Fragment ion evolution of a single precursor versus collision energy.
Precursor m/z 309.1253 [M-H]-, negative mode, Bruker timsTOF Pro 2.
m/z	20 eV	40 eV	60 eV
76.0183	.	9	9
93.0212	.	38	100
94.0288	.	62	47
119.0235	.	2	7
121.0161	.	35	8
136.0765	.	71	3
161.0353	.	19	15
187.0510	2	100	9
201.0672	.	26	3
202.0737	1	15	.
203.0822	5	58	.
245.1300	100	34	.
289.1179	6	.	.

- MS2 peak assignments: 245.1300 C14H17N2O2-, 203.0822 C11H11N2O2-, 202.0737 C11H10N2O2-, 201.0672 C11H9N2O2-, 187.0510 C10H7N2O2-, 161.0353 C8H5N2O2-, 136.0765 C8H10NO-, 121.0161 C6H3NO2-
- Elemental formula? C15H19FN2O4
- Assigned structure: CC(C)Oc1ccc(C(=O)N2CC(F)CC2CC(=O)O)cn1
